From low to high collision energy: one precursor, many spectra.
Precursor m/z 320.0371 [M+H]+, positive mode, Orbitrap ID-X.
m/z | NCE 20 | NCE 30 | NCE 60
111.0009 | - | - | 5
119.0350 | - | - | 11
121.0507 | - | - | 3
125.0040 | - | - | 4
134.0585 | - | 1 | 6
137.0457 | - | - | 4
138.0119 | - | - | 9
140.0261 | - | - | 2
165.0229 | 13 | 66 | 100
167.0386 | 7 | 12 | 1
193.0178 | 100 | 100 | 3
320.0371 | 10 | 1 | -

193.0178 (C7H5N4OS+) dominates at low energy and 165.0229 (C6H5N4S+) at high energy.
Exercise: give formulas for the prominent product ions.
193.0178 C7H5N4OS+, 167.0386 C6H7N4S+, 165.0229 C6H5N4S+, 119.0350 C5H3N4+
Formula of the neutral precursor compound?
C13H10ClN5OS
2D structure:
O=C(CSc1ncnc2nc[nH]c12)Nc1ccccc1Cl
